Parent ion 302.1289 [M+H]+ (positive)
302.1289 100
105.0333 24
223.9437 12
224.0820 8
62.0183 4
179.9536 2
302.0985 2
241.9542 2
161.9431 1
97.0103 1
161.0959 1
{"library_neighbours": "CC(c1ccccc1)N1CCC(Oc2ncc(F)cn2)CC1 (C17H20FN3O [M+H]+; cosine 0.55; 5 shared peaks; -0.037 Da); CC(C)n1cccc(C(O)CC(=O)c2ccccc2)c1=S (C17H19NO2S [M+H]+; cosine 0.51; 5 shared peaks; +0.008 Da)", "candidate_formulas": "C19H15N3O (+0.4 ppm), C13H20ClF4N (-1.4 ppm), C9H21FN3O5P (+4.4 ppm); 18 CHNOPSFCl formulas within 5 ppm", "formula": "C19H15N3O", "precursor_ion": "C19H16N3O+", "fragments": "224.0820 C13H10N3O+; 105.0333 C7H5O+", "diagnostic_ions": "105.0333 = benzoyl", "smiles": "Cc1c(C#N)c(N)c(C(=O)c2ccccc2)n1-c1ccccc1", "instrument": "Orbitrap ID-X", "collision_energy": "20% (normalized)"}
